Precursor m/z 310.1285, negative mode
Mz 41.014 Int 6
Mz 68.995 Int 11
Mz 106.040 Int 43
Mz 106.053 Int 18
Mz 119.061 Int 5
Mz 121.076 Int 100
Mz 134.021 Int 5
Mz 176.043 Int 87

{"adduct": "[M-H]-", "formula": "C14H16F3N5", "smiles": "Cc1cc(C(F)(F)F)nc(N2CCC(c3ncc[nH]3)CC2)n1", "instrument": "Orbitrap ID-X", "collision_energy": "NCE 60%"}
